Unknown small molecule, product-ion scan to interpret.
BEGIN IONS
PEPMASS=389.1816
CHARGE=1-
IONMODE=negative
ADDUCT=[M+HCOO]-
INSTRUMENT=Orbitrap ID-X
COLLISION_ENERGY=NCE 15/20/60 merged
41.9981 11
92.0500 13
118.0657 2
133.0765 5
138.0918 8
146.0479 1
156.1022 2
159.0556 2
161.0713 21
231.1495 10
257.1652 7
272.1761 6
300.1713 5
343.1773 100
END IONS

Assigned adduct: [M+HCOO]-. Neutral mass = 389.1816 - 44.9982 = 344.1834 Da.
5 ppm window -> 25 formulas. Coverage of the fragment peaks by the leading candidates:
C12H25N8O2P -1.2 ppm, 48%
C16H23F3N4O +2.9 ppm, 48%
C18H24N4O3 -4.2 ppm, 48%
Rather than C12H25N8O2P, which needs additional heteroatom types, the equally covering C18H24N4O3 is selected (-4.2 ppm, RDBE 9).
What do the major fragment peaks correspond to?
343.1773 C18H23N4O3-, loss of formic acid from the adduct (CH2O2)
257.1652 C16H21N2O-, loss of C3H4N2O4
231.1495 C14H19N2O-, loss of C5H6N2O4
161.0713 C9H9N2O-, loss of C10H16N2O4
138.0918 C8H12NO-, loss of C11H13N3O4
92.0500 C6H6N-, loss of C13H19N3O5
41.9981 CNO-, loss of C18H25N3O4; cyanate
Annotation: c1cc(NC(=O)CCC2CCNCC2)cc(C2(C)NC(=O)NC2=O)c1, C18H24N4O3
